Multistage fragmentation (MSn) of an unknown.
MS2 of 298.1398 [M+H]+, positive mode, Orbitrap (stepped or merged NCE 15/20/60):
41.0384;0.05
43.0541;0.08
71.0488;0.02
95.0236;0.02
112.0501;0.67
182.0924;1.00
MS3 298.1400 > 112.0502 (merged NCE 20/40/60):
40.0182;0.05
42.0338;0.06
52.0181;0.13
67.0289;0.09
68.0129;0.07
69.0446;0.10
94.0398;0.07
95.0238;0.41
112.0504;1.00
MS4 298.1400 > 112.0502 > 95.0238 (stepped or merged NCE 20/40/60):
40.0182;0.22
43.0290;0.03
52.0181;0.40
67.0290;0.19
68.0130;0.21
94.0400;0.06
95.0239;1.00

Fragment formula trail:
C13H20N3O5+ -(C9H14O4)-> C4H6N3O+ -(H3N)-> C4H3N2O+
Question: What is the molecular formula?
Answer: C13H19N3O5
Question: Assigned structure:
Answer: CC(C)C(=O)Nc1ccn(C2CC(O)C(CO)O2)c(=O)n1
